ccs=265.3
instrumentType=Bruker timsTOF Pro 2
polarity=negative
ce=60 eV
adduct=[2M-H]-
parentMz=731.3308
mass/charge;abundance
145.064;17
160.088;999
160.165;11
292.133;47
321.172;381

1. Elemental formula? C20H22N4O3
2. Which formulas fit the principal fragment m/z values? 321.172 C19H21N4O-; 160.088 C9H10N3-
3. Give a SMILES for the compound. CCC(NC(=O)c1cc(C)nc2c1c(C)nn2C)(C(=O)O)c1ccccc1
4. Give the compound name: 2-phenyl-2-({1,3,6-trimethyl-1H-pyrazolo[3,4-b]pyridin-4-yl}formamido)butanoic acid
